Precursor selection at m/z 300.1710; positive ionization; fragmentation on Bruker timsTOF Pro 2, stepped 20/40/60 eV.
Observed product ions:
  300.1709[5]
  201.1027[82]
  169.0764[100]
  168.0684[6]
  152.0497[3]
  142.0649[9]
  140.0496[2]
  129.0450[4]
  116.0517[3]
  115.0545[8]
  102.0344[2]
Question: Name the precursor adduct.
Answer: [M+H]+
Question: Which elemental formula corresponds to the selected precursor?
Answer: C17H22N3O2+
Question: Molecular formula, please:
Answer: C17H21N3O2
Question: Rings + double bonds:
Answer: 9
Question: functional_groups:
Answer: amide, methoxy, aniline nitrogen, nitrile, benzene ring, pyrrolidine
Question: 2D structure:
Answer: c1cc(N2CC(OC)CC2C(=O)N2CCCC2)ccc1C#N
